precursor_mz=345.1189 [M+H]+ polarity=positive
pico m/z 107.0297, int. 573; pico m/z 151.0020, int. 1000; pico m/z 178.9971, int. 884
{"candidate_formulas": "C14H18F2N4O2S (-0.7 ppm), C11H16F4N4O4 (+2.5 ppm), C17H17FN4OS (+2.7 ppm), C20H16N4S (+6.0 ppm); 81 CHNOPSFCl formulas within 10 ppm", "formula": "C17H17FN4OS", "precursor_ion": "C17H18FN4OS+", "smiles": "CC(C)c1nnc2n1CCN(C(=O)c1cc3c(F)cccc3s1)C2", "instrument": "Bruker timsTOF Pro 2", "collision_energy": "60 eV"}
